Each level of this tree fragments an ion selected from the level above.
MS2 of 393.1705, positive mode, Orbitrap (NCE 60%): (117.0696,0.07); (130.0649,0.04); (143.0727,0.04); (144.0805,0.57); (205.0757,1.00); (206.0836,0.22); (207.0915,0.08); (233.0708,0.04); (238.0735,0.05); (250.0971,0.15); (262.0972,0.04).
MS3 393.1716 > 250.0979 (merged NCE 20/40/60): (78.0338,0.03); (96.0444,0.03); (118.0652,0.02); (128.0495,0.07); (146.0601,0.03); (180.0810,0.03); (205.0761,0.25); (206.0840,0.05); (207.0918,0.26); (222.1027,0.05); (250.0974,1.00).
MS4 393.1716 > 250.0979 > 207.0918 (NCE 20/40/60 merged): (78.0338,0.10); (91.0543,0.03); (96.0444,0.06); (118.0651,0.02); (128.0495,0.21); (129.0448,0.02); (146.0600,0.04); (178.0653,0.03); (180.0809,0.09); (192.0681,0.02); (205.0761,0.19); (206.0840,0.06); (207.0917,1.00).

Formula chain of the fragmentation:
C25H21N4O+ -(C10H9N)-> C15H12N3O+ -(CHNO)-> C14H11N2+
Adduct: [M+H]+
Formula: C25H20N4O
Class: Organoheterocyclic compounds > Quinolines and derivatives > Quinoline carboxamides
Smiles: O=C(NCCc1c[nH]c2ccccc12)c1cc(-c2ccccn2)nc2ccccc12
